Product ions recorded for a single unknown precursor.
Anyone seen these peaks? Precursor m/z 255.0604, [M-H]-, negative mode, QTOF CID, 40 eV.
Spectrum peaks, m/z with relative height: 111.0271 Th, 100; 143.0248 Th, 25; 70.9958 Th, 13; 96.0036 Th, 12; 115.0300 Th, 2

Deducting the [M-H]- adduct from the precursor gives 255.0604 + 1.0073 = 256.0677 Da.
Neutral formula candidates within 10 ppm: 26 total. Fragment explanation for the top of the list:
C9H15F2O4P +0.3 ppm, 100%
C10H15ClF2O3 -0.4 ppm, 100%
C14H12N2OS +2.5 ppm, 100%
C12H17O2PS -3.9 ppm, 100%
Coverage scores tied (C14H12N2OS, C9H15F2O4P); formula set to C14H12N2OS (+2.5 ppm, RDBE 10).
Product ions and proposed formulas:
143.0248 C8H3N2O-, loss of C6H8S
111.0271 C6H7S-, loss of C8H4N2O
96.0036 C5H4S-, loss of C9H7N2O
Record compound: N-(3-cyanophenyl)-4,5-dimethylthiophene-2-carboxamide [C14H12N2OS] Cc1cc(C(=O)Nc2cccc(C#N)c2)sc1C
